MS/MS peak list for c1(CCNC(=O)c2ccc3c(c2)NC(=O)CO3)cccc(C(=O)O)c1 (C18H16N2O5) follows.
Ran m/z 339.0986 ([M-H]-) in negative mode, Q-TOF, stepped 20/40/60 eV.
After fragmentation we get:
>30%:
295.109 [C17H15N2O3-]; 339.100 [C18H15N2O5-]
5-30%:
118.030 [C7H4NO-]; 119.038 [C7H5NO-]; 120.046 [C7H6NO-]; 163.051 [C8H7N2O2-]; 175.051 [C9H7N2O2-]; 267.114 [C16H15N2O2-]
